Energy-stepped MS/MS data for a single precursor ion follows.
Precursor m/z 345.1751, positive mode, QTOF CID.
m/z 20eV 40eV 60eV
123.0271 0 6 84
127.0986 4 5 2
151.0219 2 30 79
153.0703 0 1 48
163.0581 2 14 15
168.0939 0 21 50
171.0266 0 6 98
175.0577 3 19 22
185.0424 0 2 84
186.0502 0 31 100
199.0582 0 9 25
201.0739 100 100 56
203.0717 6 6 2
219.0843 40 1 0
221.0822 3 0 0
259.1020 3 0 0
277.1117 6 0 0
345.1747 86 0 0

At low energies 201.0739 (C13H13S+) dominates the spectrum; 186.0502 (C12H10S+) does so at high energies.
What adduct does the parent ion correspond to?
[M+H]+
Main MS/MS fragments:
219.0843 C13H15OS+, 201.0739 C13H13S+, 199.0582 C13H11S+, 186.0502 C12H10S+, 185.0424 C12H9S+, 175.0577 C11H11S+, 171.0266 C11H7S+, 163.0581 C10H11S+
What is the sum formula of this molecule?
C18H24N4OS
Propose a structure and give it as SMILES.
Cc1ccc(SC2CCCC2)c(C(=O)NCc2nncn2CC)c1
